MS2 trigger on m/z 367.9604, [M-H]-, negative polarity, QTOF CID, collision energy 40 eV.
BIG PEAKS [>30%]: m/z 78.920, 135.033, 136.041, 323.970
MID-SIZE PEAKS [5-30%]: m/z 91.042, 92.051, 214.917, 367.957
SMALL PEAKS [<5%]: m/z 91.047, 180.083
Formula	C14H12BrNO4S
Smiles	Cc1ccc(Br)cc1S(=O)(=O)Nc1ccc(C(=O)O)cc1
